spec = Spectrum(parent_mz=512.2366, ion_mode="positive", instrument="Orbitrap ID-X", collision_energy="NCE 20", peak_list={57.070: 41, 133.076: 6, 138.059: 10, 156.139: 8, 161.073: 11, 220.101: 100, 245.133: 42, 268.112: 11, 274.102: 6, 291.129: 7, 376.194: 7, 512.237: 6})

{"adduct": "[M+H]+", "neutral_mass": "511.2287", "candidate_formulas": "C23H37N5O4S2 (+1.2 ppm), C26H36F3N3S2 (-1.9 ppm), C22H33N5O9 (+2.9 ppm), C19H37ClF3N3O7 (+4.1 ppm); 131 CHNOPSFCl formulas within 5 ppm", "formula": "C23H37N5O4S2", "fragments": "291.129 C14H19N4OS+; 274.102 C14H16N3OS+; 138.059 C4H12NO2S+; 57.070 C4H9+", "class": "Benzenoids / Benzene and substituted derivatives", "smiles": "N1(C(=O)C(C)(C)C)N=C(NC(=O)C(C)(C)C)SC1(CNS(=O)(=O)CCNCC)c1ccccc1", "name": "Litronesib"}
